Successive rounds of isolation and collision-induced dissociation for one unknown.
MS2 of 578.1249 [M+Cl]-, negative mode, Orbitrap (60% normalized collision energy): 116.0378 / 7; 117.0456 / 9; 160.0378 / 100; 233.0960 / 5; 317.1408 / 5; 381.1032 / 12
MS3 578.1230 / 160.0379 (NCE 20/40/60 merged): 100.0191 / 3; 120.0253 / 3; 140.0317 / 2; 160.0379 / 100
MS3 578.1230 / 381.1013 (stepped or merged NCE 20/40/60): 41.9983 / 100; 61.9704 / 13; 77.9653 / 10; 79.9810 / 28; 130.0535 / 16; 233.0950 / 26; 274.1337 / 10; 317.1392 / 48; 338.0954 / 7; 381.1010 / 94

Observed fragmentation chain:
C26H24ClF3N5O3S-, minus C19H19ClN4O3S gives C7H5F3N-
FORMULA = C26H24F3N5O3S
SMILES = NS(=O)(=O)c1ccc(-n2nc(CCCNC(=O)Nc3ccc(C(F)(F)F)cc3)cc2-c2ccccc2)cc1
NAME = PTUPB
